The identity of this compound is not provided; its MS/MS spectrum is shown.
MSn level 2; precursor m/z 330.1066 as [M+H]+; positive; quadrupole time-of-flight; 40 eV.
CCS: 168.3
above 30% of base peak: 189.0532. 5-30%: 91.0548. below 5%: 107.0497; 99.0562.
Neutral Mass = 329.0987
Fragments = 189.0532 C9H8F3O+
Formula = C14H14F3N3O3
Groups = urea; benzene ring; trifluoromethyl
Smiles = Cc1cc(NC(=O)NCc2cccc(OCC(F)(F)F)c2)no1
